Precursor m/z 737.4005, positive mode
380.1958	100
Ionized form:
[2M+Na]+
Neutral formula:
C20H27N3O3
Rings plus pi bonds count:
9
Which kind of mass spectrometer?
Bruker timsTOF Pro 2
Collision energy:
60 eV
CCS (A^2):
260.7
